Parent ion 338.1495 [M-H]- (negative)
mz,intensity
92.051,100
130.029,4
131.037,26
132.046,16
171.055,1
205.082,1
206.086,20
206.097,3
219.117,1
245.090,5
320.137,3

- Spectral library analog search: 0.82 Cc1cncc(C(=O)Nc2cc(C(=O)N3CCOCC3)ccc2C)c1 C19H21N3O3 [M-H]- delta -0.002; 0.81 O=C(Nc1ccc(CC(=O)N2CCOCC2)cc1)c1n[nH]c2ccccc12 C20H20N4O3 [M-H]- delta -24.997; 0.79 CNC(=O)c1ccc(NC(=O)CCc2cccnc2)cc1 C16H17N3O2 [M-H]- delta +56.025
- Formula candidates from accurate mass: C17H23F2N3S (-3.8 ppm), C16H31Cl2NS (+4.0 ppm), C11H22F5N3O3 (-4.0 ppm), C19H21N3O3 (-4.5 ppm), C12H21N9OS (-6.5 ppm); 44 CHNOPSFCl formulas within 10 ppm
- Empirical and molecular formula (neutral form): C19H21N3O3
- Which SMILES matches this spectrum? Cc1ccc(C(=O)N2CCOCC2)cc1NC(=O)c1cnccc1C
- Chemical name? 4-methyl-N-[2-methyl-5-(morpholine-4-carbonyl)phenyl]pyridine-3-carboxamide
- MS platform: Bruker timsTOF Pro 2
- Which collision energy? 60 eV
- CCS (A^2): 184.7
